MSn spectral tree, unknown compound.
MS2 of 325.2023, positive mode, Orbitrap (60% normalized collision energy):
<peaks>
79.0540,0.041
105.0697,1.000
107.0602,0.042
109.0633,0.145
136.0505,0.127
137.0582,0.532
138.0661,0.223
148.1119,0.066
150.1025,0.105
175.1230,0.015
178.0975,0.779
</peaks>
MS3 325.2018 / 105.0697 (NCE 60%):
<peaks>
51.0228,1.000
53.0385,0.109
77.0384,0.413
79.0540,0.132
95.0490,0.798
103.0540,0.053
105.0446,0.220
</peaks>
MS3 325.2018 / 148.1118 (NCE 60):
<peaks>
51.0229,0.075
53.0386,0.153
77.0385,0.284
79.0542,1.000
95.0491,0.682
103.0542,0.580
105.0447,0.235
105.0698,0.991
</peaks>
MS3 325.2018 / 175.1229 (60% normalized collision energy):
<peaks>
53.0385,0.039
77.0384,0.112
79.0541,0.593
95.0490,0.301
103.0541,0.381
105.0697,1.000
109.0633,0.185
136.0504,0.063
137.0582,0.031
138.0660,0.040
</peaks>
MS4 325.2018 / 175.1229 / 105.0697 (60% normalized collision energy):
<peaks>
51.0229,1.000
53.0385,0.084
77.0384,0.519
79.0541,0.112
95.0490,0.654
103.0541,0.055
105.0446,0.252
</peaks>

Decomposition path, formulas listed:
C19H25N4O+, minus C11H16N4O gives C8H9+
C19H25N4O+, minus C9H11N3O gives C10H14N+
C19H25N4O+, minus C8H10N2O gives C11H15N2+, minus C3H6N2 gives C8H9+
ADDUCT: [M+H]+
FORMULA: C19H24N4O
SMILES: O=c1c(N2CCN(CCc3ccccc3)CC2)nccn1C1CC1
NAME: 1-cyclopropyl-3-[4-(2-phenylethyl)piperazin-1-yl]-1,2-dihydropyrazin-2-one
